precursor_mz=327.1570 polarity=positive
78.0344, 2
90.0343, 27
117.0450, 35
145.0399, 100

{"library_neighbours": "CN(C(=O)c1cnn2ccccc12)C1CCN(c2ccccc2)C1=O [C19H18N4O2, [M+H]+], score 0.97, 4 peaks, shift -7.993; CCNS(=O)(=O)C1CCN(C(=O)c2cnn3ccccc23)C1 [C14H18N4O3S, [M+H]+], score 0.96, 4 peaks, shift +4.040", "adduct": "[M+H]+", "formula": "C16H18N6O2", "fragments": "145.0399 C8H5N2O+; 117.0450 C7H5N2+", "smiles": "COC1CN(C(=O)c2cnn3ccccc23)CC1c1cn(C)nn1", "name": "4-[(3S,4S)-4-methoxy-1-{pyrazolo[1,5-a]pyridine-3-carbonyl}pyrrolidin-3-yl]-1-methyl-1H-1,2,3-triazole", "instrument": "Bruker timsTOF Pro 2", "collision_energy": "60 eV", "ccs": "174.6"}
